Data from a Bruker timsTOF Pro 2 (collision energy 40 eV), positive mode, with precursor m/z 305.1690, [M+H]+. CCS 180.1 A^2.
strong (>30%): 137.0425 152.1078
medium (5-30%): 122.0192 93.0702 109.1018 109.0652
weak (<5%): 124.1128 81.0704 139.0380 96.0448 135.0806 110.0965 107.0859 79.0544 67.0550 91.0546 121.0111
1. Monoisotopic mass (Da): 304.1609
2. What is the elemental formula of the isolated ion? C17H25N2OS+
3. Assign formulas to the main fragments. 152.1078 C9H14NO+; 137.0425 C8H9S+; 122.0192 C7H6S+
4. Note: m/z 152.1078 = C9H14NO+
5. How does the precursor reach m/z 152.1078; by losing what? C8H11NS
6. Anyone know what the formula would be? C17H24N2OS
7. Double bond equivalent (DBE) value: 7
8. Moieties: amide; secondary amine; thioether; benzene ring; piperidine; pyrrolidine
9. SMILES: CSc1ccc(CNC(=O)CC2CC3CCC(C2)N3)cc1
10. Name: 2-{8-azabicyclo[3.2.1]octan-3-yl}-N-{[4-(methylsulfanyl)phenyl]methyl}acetamide
